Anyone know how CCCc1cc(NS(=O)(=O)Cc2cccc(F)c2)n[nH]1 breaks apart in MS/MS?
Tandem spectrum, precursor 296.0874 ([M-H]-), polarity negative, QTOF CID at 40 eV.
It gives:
{(63.9628 8) O2S- | (94.0420 8) | (109.0462 25) C7H6F- | (123.0802 100)}
